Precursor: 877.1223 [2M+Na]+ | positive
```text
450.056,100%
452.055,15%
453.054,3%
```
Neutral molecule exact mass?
427.0660
Neutral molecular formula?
C20H17N3O4S2
MS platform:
Bruker timsTOF Pro 2
Energy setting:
20/40/60 eV combined
CCS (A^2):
281.4
